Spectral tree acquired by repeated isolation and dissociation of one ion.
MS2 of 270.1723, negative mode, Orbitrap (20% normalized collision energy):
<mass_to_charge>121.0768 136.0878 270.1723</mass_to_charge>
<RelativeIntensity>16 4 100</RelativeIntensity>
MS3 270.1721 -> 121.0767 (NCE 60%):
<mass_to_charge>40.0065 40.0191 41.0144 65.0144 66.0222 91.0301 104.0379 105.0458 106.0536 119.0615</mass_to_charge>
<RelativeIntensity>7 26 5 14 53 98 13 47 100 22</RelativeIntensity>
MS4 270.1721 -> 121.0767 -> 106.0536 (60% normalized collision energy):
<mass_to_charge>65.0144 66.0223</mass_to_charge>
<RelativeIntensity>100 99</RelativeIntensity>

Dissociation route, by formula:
C15H20N5- -(C8H11N3)-> C7H9N2- -(CH3)-> C6H6N2-
adduct: [M-H]-
formula: C15H21N5
smiles: CCc1cc(N2CCC(c3ncc[nH]3)CC2)nc(C)n1
